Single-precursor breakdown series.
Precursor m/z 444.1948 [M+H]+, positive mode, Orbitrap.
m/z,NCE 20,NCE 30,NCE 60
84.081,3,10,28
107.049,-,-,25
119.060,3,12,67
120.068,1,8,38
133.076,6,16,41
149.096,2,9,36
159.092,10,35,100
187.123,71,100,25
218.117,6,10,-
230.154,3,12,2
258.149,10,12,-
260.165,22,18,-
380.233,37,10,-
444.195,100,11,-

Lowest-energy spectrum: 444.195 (C23H30N3O4S+) on top. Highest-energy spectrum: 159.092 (C10H11N2+) on top.
{"fragments": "380.233 C23H30N3O2+; 260.165 C16H22NO2+; 258.149 C16H20NO2+; 230.154 C15H20NO+; 187.123 C12H15N2+; 159.092 C10H11N2+; 149.096 C10H13O+; 133.076 C8H9N2+", "formula": "C23H29N3O4S", "smiles": "CC(C)c1ccc(OCC(=O)N2CCC(N3c4ccccc4N(C)S3(=O)=O)CC2)cc1"}
